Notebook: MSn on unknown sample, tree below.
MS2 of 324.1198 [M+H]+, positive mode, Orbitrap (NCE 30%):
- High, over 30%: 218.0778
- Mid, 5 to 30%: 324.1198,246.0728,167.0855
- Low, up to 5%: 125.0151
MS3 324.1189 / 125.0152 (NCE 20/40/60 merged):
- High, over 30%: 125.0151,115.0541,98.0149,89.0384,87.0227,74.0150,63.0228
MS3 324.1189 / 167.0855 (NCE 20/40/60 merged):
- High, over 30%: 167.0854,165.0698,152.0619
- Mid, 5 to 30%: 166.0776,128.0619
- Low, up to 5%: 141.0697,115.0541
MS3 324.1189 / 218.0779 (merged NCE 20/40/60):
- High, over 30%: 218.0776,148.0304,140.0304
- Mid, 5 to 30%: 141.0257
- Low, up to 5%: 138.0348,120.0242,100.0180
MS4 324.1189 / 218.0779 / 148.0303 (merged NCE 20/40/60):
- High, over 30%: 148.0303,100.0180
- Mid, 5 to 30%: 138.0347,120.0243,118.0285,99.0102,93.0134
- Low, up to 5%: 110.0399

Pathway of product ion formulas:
C20H16F2NO+, minus C7H5F2NO gives C13H11+
C20H16F2NO+, minus C7H6O gives C13H10F2N+
Deduce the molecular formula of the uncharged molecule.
C20H15F2NO
Name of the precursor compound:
N-(2,6-difluorophenyl)-2,2-diphenylacetamide
SMILES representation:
O=C(Nc1c(F)cccc1F)C(c1ccccc1)c1ccccc1
